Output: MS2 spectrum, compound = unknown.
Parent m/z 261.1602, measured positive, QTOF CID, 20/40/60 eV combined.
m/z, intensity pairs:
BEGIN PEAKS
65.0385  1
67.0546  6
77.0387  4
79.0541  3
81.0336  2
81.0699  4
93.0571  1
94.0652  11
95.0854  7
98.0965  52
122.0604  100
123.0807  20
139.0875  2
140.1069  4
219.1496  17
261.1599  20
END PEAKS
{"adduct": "[M+H-NH3]+", "neutral_mass": "277.1790", "formula": "C15H23N3O2", "rdbe": "6", "groups": "amide", "smiles": "Cc1cc(C)c(C(=O)NC2(CC(N)=O)CCCCC2)[nH]1"}
